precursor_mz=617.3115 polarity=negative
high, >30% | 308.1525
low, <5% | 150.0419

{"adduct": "[2M-H]-", "formula": "C17H19N5O", "smiles": "CC(C)c1ccc2c(c1)C(Nc1nc(=O)c3cn[nH]c3[nH]1)CC2", "instrument": "Bruker timsTOF Pro 2", "collision_energy": "40 eV", "ccs": "253.1"}
